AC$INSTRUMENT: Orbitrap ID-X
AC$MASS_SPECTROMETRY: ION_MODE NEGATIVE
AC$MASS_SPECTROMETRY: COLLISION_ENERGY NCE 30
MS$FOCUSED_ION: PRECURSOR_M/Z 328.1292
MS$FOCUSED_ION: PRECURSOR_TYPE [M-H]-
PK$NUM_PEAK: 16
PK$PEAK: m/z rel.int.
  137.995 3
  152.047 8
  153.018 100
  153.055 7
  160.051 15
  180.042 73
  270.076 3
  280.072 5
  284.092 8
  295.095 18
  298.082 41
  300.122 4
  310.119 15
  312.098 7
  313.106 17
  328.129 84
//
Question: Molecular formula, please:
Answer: C17H19N3O4
Question: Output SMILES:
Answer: COc1cc(C(=O)NN=C(C)c2cccnc2)cc(OC)c1OC
